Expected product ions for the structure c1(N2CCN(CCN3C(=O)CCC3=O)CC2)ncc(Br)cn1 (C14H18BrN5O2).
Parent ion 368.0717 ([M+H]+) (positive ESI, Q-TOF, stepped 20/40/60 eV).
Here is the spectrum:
strong (>30%): 126.055 368.073 199.982
medium (5-30%): 98.060 169.098 225.998
weak (<5%): 157.960 156.940 228.013
Ion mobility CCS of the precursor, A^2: 179.8
